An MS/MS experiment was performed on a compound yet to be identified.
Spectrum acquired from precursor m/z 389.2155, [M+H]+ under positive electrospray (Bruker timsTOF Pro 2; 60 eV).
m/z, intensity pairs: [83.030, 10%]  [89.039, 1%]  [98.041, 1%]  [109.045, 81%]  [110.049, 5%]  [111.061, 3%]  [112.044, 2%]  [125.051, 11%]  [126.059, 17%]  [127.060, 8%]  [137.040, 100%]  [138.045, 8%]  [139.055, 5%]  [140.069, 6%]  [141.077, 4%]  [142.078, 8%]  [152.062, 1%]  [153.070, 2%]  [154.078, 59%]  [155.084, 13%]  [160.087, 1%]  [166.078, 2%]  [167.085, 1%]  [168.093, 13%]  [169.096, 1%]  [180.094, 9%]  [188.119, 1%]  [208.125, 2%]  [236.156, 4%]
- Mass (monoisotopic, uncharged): 388.2075
- So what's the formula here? C21H26F2N4O
- Double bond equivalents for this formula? 10
- What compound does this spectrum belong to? N-[(1R)-1-[1-(6-ethyl-5-fluoropyrimidin-4-yl)piperidin-4-yl]ethyl]-4-fluoro-3-methylbenzamide
- Compound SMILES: CCc1ncnc(N2CCC(C(C)NC(=O)c3ccc(F)c(C)c3)CC2)c1F
